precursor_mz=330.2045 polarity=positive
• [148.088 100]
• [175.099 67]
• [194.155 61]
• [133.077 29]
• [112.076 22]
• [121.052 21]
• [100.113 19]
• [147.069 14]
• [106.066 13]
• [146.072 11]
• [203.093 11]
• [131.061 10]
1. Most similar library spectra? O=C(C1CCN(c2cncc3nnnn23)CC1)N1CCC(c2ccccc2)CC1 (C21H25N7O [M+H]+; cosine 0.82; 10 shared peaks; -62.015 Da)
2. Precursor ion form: [M+H]+
3. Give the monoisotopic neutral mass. 329.1964
4. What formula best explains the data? C16H23N7O
5. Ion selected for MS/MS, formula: C16H24N7O+
6. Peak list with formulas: 194.155 C12H20NO+; 133.077 C8H9N2+; 112.076 C6H10NO+; 106.066 C7H8N+; 100.113 C6H14N+
7. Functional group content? amide, piperidine
8. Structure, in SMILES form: CC1CCCCN1C(=O)C1CCN(c2cncc3nnnn23)CC1
9. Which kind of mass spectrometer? Bruker timsTOF Pro 2
10. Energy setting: 40 eV
11. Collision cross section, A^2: 180.5
